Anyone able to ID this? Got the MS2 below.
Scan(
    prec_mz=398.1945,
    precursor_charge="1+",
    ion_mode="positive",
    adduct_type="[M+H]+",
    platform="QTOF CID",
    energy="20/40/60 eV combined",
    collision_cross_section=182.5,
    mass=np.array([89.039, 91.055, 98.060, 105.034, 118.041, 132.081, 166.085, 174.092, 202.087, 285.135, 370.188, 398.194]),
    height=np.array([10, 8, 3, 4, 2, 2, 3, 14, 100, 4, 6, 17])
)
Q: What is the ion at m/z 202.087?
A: C12H12NO2+
Q: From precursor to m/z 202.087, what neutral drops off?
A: C7H12N6O
Q: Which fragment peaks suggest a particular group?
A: 105.034 = benzoyl, 91.055 = benzyl/tropylium
Q: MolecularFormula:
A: C19H23N7O3
Q: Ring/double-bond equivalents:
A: 12
Q: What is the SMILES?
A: O=C(Cn1cnnn1)N1CCN(C(=O)c2ccc(CN3CCCC3=O)cc2)CC1
